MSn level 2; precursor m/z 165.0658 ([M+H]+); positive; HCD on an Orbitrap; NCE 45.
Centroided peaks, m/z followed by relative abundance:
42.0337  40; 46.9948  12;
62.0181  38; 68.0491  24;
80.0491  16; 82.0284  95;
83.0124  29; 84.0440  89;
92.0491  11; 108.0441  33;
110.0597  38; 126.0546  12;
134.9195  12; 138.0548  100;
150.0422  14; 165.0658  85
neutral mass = 164.0586
precursor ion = C8H9N2O2+
neutral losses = CH3 (a methyl radical) to 150.0422, CHN (hydrogen cyanide) to 138.0548
formula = C8H8N2O2
class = Pyridines and derivatives
smiles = c1(C#N)c(OC)ccn(C)c1=O
name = Ricinine
